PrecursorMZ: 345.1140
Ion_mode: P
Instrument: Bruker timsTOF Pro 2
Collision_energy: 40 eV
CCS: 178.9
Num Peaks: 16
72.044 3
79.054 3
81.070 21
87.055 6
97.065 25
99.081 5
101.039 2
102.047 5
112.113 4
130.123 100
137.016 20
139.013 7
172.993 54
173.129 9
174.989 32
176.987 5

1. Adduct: [M+H]+
2. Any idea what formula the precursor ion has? C16H23Cl2N2O2+
3. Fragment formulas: 172.993 C8H7Cl2+, 130.123 C7H16NO+, 97.065 C6H9O+
4. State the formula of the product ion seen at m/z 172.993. C8H7Cl2+
5. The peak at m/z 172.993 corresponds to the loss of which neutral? C8H16N2O2
6. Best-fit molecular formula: C16H22Cl2N2O2
7. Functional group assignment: urea, benzene ring, aryl chloride
8. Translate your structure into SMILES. CC(NC(=O)N(C)CC1CCCOC1)c1ccc(Cl)cc1Cl
